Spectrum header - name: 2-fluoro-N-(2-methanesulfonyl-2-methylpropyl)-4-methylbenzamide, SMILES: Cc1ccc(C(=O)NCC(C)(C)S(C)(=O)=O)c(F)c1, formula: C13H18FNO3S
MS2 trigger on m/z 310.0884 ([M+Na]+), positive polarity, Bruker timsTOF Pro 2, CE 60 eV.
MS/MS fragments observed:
{83.029, 14}|{109.045, 74} <C7H6F+>|{137.040, 100} <C8H6FO+>
Collision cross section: 167.9
